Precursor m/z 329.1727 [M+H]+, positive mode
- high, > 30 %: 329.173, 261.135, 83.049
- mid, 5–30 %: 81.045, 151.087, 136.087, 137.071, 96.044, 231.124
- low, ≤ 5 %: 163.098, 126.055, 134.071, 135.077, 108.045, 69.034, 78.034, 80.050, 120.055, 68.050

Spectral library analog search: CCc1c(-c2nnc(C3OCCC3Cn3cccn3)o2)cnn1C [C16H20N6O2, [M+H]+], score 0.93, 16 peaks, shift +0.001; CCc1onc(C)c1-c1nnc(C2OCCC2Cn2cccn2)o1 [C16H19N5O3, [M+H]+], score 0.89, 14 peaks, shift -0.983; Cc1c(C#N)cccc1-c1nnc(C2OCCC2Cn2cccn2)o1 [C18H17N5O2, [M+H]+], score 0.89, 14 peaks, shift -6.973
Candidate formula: C16H20N6O2
SMILES: CCc1nn(C)cc1-c1nnc(C2OCCC2Cn2cccn2)o1
Instrument: Bruker timsTOF Pro 2
Energy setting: 20/40/60 eV combined
CCS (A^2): 181.1
